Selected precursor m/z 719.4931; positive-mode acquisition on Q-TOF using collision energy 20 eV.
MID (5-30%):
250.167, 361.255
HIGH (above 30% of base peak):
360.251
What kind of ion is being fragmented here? [2M+H]+
Exact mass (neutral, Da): 359.2434
From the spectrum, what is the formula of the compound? C18H29N7O
Assign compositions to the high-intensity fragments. 360.251 C18H30N7O+, 250.167 C12H20N5O+
Rings/DBs: 8
Elucidated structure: n1nc(CNC2CC(=O)N(C)C2c2c(C)nn(C)c2C)n(CCC)c1C
